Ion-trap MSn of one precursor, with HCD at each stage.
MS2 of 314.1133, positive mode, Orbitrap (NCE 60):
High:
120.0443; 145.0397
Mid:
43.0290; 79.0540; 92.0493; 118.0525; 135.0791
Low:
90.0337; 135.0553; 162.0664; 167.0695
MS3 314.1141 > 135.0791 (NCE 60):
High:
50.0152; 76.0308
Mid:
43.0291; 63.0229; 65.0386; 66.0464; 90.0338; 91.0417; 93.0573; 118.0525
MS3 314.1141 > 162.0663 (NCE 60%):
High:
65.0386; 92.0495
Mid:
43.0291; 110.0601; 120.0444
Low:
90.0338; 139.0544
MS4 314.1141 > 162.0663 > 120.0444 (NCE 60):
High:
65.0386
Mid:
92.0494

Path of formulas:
C16H16N3O4+ -(C9H7O4)-> C7H9N3+
C16H16N3O4+ -(C8H8O3)-> C8H8N3O+ -(CH2N2)-> C7H6NO+
Adduct: [M+H]+
Formula: C16H15N3O4
Class: Depsides and depsidones
Smiles: NC(N)=Nc1ccc(C(=O)Oc2ccc(CC(=O)O)cc2)cc1
